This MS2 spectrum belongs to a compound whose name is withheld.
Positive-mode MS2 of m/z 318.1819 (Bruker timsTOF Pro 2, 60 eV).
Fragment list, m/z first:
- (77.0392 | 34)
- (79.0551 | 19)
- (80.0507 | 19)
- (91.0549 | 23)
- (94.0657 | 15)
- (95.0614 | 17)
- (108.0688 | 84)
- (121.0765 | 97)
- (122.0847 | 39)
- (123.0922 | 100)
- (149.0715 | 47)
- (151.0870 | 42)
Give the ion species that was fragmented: [M+H]+
Which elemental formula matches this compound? C17H23N3O3
SMILES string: CCc1nnc(C)cc1C(=O)N1C(C(=O)O)CC2CCCCC21
